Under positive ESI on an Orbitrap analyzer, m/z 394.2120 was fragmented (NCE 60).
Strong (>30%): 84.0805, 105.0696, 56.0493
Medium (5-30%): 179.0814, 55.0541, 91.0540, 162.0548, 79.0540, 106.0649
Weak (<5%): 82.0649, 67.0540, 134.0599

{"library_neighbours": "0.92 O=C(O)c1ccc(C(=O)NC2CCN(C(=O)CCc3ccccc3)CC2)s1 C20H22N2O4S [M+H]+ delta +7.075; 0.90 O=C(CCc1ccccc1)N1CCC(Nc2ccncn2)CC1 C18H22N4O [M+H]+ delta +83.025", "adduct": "[M+H]+", "candidate_formulas": "C17H28N7O2P (+1.3 ppm), C23H27N3O3 (-1.3 ppm), C16H24FN9O2 (+2.6 ppm), C21H26F3N3O (+4.9 ppm); 32 CHNOPSFCl formulas within 5 ppm", "formula": "C23H27N3O3", "smiles": "O=C(NC1CCN(C(=O)CCc2ccccc2)CC1)c1cc(C2CC2)[nH]c(=O)c1"}
